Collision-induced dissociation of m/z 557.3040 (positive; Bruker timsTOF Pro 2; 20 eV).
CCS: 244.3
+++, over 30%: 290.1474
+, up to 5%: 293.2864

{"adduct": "[2M+Na]+", "formula": "C13H21N3O3"}
